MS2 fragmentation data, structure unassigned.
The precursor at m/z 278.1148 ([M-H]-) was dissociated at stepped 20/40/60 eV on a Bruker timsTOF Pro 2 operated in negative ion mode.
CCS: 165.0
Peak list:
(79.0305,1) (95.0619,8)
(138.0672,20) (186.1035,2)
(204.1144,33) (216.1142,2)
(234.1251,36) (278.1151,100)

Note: [M-H]- assumed; M = 278.1148 + 1.0073 = 279.1221 Da.
Mass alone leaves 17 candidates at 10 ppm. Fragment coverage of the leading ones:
C13H17N3O4 +0.6 ppm, 100%
C10H18FN3O5 -3.5 ppm, 100%
C11H22NO5P -5.3 ppm, 100%
C12H20F2NO2P +7.5 ppm, 100%
Parsimony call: C13H17N3O4 (+0.6 ppm, RDBE 7) beats C10H18FN3O5, which covers the fragments equally but needs more heteroatom kinds.
Product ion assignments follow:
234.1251 C12H16N3O2-, loss of carbon dioxide (CO2)
204.1144 C11H14N3O-, loss of C2H2O3
138.0672 C6H8N3O-, loss of C7H8O3
95.0619 C5H7N2-, loss of C8H9NO4
Parts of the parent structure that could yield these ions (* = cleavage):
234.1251 *C12COCC1CN(C(=O)c1[nH]nc(C)c1C)C2
138.0672 *N(*)C(=O)c1[nH]nc(C)c1C
95.0619 *c1[nH]nc(C)c1C
Answer: C13H17N3O4, Cc1n[nH]c(C(=O)N2CC3COCC3(C(=O)O)C2)c1C
